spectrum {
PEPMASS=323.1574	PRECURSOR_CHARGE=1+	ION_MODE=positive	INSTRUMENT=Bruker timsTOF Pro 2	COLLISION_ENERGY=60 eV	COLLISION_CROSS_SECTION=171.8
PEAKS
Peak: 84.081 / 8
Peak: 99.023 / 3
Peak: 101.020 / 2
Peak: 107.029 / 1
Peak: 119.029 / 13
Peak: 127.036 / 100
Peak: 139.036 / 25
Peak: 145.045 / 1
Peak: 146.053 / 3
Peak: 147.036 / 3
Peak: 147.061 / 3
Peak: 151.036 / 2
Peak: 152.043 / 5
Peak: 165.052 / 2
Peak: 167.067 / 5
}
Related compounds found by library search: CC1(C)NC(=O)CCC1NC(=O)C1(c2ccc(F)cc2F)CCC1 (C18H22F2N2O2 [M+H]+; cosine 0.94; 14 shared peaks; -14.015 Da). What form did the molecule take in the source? [M+H]+. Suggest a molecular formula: C17H20F2N2O2. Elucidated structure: O=C1NCCCCC1NC(=O)C1(c2ccc(F)cc2F)CCC1.
